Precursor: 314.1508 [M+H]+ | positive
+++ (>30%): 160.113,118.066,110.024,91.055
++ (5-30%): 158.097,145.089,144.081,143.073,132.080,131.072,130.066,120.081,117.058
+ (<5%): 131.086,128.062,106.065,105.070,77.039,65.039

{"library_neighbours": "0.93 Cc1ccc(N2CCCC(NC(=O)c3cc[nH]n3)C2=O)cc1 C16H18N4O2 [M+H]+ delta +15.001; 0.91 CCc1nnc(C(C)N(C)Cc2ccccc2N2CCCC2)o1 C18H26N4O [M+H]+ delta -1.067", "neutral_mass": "313.1426", "candidate_formulas": "C15H24NO4P (-2.5 ppm), C17H19N3O3 (+2.8 ppm), C12H25FNO5P (-6.1 ppm), C12H28ClN3S2 (+7.0 ppm), C17H22ClF2N (+8.4 ppm); 34 CHNOPSFCl formulas within 10 ppm", "formula": "C17H19N3O3", "fragments": "160.113 C11H14N+; 158.097 C11H12N+; 118.066 C8H8N+; 110.024 C5H4NO2+; 91.055 C7H7+", "smiles": "Cc1ccc(N2CCCC(NC(=O)c3cc(C)on3)C2=O)cc1", "instrument": "Bruker timsTOF Pro 2", "collision_energy": "60 eV", "ccs": "175.7"}
